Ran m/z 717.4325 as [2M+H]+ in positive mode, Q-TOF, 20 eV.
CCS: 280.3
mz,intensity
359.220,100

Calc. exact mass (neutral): 358.2117. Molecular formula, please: C18H26N6O2. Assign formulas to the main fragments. 359.220 C18H27N6O2+.
